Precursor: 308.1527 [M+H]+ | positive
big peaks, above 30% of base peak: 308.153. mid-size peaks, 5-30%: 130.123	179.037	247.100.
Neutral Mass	307.1451
Formula	C16H22ClN3O
Fragments	247.100 C14H16ClN2+, 179.037 C9H8ClN2+, 130.123 C7H16NO+
Smiles	CC(CCCNCCO)Nc1ccnc2cc(Cl)ccc12
Name	Cletoquine
Instrument	Orbitrap ID-X
Collision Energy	NCE 20
